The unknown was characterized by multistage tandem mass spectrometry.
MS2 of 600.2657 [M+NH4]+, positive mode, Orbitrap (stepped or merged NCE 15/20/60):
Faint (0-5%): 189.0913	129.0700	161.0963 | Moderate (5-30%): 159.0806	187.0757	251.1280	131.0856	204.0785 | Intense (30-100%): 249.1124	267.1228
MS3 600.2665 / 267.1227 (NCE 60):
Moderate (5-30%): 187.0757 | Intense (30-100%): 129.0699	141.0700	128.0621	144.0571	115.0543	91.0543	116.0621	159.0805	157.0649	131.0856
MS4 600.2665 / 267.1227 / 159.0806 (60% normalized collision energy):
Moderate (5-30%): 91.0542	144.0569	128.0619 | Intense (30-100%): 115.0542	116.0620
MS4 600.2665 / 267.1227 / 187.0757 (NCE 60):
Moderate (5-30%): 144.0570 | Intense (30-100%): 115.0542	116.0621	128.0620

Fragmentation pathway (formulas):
C28H42NO13+, minus C14H23NO8 gives C14H19O5+, minus C3H8O4 gives C11H11O+
C28H42NO13+, minus C14H23NO8 gives C14H19O5+, minus C2H8O3 gives C12H11O2+
Q: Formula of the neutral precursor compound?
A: C28H38O13
Q: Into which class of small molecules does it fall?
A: Lignans, neolignans and related compounds > Lignan glycosides
Q: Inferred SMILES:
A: COc1cc(C2c3c(cc(OC)c(O)c3OC)CC(COC3OC(CO)C(O)C(O)C3O)C2CO)cc(OC)c1O
